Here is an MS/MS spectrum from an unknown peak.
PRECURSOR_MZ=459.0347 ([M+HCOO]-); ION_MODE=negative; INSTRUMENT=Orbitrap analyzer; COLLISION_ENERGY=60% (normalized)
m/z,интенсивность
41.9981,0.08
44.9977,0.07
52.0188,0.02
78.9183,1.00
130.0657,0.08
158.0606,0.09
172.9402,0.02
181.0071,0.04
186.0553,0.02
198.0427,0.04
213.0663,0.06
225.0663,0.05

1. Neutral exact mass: 414.0379
2. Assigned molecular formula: C20H16BrFN2O2
3. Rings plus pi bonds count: 13
4. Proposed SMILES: Cn1cc(C(=O)NC2CC2c2ccc(Br)c(F)c2)c2ccccc2c1=O
